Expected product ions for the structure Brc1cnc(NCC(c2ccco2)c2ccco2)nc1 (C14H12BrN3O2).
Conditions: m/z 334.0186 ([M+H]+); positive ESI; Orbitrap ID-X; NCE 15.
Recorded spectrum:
[
133.0647=2 <C9H9O+>
149.0596=7 <C9H9O2+>
161.0596=100 <C10H9O2+>
173.9662=13 <C4H5BrN3+>
185.9661=63 <C5H5BrN3+>
237.9976=3 <C9H9BrN3+>
265.9926=32 <C10H9BrN3O+>
334.0186=11 <C14H13BrN3O2+>
]
